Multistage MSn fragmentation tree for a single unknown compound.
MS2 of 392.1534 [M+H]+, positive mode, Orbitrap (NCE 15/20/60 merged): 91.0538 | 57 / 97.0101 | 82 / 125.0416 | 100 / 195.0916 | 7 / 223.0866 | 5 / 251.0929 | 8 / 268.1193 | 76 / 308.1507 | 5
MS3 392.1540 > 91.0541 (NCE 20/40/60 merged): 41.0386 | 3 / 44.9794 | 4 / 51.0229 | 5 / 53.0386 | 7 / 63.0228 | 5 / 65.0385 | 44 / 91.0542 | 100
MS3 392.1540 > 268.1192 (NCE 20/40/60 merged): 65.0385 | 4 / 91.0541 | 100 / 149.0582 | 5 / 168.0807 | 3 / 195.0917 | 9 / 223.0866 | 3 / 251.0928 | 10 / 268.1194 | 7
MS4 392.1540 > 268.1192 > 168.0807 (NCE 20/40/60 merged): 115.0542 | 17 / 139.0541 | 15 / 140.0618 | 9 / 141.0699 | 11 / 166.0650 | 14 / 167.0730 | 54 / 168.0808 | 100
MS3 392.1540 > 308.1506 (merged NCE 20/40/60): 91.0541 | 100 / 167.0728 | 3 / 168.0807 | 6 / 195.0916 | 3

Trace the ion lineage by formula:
C21H22N5OS+ -(C14H15N5OS)-> C7H7+
C21H22N5OS+ -(C7H8S)-> C14H14N5O+
C21H22N5OS+ -(C4H4S)-> C17H18N5O+
Formula: C21H21N5OS
Structure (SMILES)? CCC(NC(=O)c1nnn(Cc2ccccc2)c1-n1cccc1)c1cccs1
